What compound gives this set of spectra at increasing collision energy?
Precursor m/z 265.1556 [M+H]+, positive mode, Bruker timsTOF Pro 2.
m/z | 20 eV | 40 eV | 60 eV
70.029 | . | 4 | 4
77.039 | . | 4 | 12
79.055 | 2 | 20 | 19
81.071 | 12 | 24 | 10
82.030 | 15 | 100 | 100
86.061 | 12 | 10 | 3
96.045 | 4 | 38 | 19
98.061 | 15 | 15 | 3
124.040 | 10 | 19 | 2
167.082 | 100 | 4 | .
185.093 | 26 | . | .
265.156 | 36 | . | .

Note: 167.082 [C8H11N2O2+] is the top peak at low CE, replaced by 82.030 [C4H4NO+] once the energy is high.
Assign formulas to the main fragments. 185.093 C8H13N2O3+; 167.082 C8H11N2O2+; 124.040 C6H6NO2+; 98.061 C5H8NO+; 96.045 C5H6NO+; 86.061 C4H8NO+; 82.030 C4H4NO+; 81.071 C6H9+. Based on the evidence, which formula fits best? C14H20N2O3. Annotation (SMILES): Cc1cc(CC(=O)N2CCOCC2C2CCC2)on1.
